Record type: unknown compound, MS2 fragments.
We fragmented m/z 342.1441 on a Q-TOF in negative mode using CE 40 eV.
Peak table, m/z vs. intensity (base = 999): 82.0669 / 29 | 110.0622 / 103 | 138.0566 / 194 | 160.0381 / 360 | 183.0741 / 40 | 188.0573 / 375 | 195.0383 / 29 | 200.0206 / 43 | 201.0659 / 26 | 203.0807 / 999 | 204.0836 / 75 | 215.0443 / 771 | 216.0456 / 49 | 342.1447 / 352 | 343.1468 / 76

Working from [M-H]-: M = 342.1441 + 1.0073 = 343.1514 Da.
Elemental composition C16H20F3N3O2 (+1.8 ppm, RDBE 7), picked from 51 formulas within 10 ppm.
So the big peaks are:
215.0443 C9H6F3N2O-, loss of C7H13NO
203.0807 C9H10F3N2-, loss of C7H9NO2
188.0573 C8H7F3N2-, loss of C8H12NO2
183.0741 C9H9F2N2-, loss of C7H10FNO2
160.0381 C7H5F3N-, loss of C9H14N2O2
138.0566 C7H8NO2-, loss of C9H11F3N2
Substructures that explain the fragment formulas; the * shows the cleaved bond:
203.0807 *Nc1cc(C(F)(F)F)ccc1N(C)C
160.0381 *Nc1cc(C(F)(F)F)ccc1*
138.0566 *C(=O)C1CCCCC(=O)N1
In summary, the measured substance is CN(C)c1ccc(C(F)(F)F)cc1NC(=O)C1CCCCC(=O)N1, of composition C16H20F3N3O2.
